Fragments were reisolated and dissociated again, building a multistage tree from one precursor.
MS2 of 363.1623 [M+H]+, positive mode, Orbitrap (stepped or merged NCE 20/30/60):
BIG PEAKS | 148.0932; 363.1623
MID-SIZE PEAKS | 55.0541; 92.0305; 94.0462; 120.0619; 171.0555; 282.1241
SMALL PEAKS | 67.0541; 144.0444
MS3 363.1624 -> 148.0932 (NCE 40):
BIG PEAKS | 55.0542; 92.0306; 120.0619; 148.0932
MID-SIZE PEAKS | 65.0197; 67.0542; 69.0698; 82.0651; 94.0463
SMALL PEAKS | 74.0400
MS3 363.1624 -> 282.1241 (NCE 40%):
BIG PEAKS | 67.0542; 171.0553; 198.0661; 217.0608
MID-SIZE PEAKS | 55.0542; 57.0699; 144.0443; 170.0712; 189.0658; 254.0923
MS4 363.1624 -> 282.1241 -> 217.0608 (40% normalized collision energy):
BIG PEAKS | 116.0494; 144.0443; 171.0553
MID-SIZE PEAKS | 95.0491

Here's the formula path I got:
C18H21F2N4O2+ -(C11H9N3O2)-> C7H12F2N+
C18H21F2N4O2+ -(C2H5F2N)-> C16H16N3O2+
Elemental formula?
C18H20F2N4O2
Annotation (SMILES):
O=C(NC1CCN(CC(F)F)CC1)c1cnc(Oc2ccccc2)cn1
